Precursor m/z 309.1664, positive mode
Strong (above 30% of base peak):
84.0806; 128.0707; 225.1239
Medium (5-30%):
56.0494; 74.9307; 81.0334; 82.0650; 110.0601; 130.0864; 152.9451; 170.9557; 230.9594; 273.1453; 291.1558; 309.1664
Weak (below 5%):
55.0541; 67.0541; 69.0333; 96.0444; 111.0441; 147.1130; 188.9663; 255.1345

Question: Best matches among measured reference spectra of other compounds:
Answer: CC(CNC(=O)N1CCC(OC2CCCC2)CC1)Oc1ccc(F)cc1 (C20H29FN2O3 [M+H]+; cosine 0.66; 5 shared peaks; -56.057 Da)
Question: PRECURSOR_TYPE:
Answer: [M+H]+
Question: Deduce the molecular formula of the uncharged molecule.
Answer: C12H24N2O7
Question: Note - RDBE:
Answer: 2
Question: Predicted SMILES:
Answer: OC(C(O)CO)C(O)C(=O)CNCCCCC(N)C(=O)O
Question: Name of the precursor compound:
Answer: fructosyl-lysine
Question: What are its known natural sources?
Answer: Escherichia coli
Question: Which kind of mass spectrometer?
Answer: Orbitrap ID-X
Question: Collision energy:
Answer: merged NCE 20/30/60
